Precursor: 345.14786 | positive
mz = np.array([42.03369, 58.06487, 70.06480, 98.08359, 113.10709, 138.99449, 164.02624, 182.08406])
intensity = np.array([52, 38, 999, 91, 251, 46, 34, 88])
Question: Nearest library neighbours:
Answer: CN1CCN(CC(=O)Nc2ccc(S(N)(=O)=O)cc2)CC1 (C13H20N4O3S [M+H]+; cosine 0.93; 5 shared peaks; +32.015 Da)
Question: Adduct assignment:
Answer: [M+H]+
Question: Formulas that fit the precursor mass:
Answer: C18H21ClN4O (+0.6 ppm), C17H21N4O2P (+1.1 ppm), C18H20F4O2 (+1.9 ppm), C10H19F3N6O4 (-4.1 ppm); 35 CHNOPSFCl formulas within 5 ppm
Question: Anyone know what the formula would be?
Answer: C18H21ClN4O
Question: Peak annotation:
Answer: 113.10709 C6H13N2+; 98.08359 C5H10N2+; 70.06480 C4H8N+
Question: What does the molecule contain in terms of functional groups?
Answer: tertiary amine; nitrile; benzene ring; piperazine; aryl chloride
Question: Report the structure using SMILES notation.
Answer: CN1CCN(CC(C#N)Cc2cc(-c3ccccc3Cl)on2)CC1
Question: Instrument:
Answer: Orbitrap ID-X
Question: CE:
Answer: 60% (normalized)
